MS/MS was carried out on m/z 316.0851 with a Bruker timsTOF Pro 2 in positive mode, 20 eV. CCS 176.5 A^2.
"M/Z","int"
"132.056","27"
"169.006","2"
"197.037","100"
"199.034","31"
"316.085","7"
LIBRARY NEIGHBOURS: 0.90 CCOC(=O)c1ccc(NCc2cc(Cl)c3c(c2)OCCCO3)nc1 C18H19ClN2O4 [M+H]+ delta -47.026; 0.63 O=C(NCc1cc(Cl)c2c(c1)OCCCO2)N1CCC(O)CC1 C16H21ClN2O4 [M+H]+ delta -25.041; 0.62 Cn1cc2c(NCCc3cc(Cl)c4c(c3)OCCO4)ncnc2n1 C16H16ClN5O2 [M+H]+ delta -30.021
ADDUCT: [M+H]+
NEUTRAL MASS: 315.0775
FORMULA: C16H14ClN3O2
RDBE: 11
SMILES: c1(Cl)cc(CNc2ccc(C#N)cn2)cc2c1OCCCO2
